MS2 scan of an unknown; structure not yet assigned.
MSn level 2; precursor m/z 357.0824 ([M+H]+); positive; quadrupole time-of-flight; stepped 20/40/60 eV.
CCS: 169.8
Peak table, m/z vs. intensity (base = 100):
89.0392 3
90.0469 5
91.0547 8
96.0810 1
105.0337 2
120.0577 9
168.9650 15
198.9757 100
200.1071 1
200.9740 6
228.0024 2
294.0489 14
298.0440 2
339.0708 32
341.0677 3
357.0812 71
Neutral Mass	356.0736
Precursor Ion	C15H22BrN2O3+
Fragments	339.0708 C15H20BrN2O2+, 294.0489 C14H17BrNO+, 198.9757 C8H8BrO+, 168.9650 C7H6Br+, 120.0577 C8H8O+
Neutral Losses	H2O (water) to 339.0708
Diagnostic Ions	91.0547 = benzyl/tropylium
Formula	C15H21BrN2O3
Rdbe	6
Groups	amide; alcohol; methoxy; tertiary amine; benzene ring; piperidine; aryl bromide
Name	2-{1-[(2-bromo-5-methoxyphenyl)methyl]-3-hydroxypiperidin-3-yl}acetamide
Smiles	COc1ccc(Br)c(CN2CCCC(O)(CC(N)=O)C2)c1
